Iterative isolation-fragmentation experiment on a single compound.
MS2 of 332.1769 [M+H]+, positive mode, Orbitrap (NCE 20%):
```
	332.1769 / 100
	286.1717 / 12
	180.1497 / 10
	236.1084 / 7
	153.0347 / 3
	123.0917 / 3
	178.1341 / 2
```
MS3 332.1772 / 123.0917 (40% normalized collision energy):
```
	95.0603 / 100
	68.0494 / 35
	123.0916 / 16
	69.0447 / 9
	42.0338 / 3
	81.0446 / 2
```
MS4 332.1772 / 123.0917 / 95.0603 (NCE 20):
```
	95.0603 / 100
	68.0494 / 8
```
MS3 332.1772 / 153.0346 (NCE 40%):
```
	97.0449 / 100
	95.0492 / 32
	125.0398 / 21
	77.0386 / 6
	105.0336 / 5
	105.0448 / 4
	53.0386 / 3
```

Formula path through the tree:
C18H23FN3O2+, minus C11H12FNO2 gives C7H11N2+, minus C2H4 gives C5H7N2+
C18H23FN3O2+, minus C10H17N3 gives C8H6FO2+
- Predicted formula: C18H22FN3O2
- Predicted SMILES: CCn1cc(C2CCN(C(C(=O)O)c3ccccc3F)CC2)cn1
